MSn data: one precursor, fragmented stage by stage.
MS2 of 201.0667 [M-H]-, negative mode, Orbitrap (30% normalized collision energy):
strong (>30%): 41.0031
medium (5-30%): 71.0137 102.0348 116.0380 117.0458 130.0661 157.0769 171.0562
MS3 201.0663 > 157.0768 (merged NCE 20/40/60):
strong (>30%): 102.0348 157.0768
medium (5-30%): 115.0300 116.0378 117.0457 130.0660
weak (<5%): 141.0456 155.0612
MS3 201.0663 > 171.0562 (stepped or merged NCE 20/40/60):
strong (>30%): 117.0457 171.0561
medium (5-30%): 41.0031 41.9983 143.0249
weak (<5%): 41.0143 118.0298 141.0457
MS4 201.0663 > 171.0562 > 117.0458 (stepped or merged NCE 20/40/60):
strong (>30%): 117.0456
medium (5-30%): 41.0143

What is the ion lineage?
C11H9N2O2- -(CO2)-> C10H9N2-
C11H9N2O2- -(CH2O)-> C10H7N2O- -(C3H2O)-> C7H5N2-
{"formula": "C11H10N2O2", "smiles": "c1ccc(C#N)c(N2CC(C(=O)O)C2)c1"}
